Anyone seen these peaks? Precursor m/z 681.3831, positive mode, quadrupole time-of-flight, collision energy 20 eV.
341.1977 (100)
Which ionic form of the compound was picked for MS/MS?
[2M+H]+
Predicted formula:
C19H24N4O2
